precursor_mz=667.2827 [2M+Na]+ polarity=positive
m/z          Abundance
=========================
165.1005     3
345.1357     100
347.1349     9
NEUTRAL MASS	322.1463
FORMULA	C15H22N4O2S
SMILES	CNC(=O)C1CCCCN1C(=O)CSc1nc(C)cc(C)n1
INSTRUMENT	Bruker timsTOF Pro 2
COLLISION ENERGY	stepped 20/40/60 eV
CCS	245.8
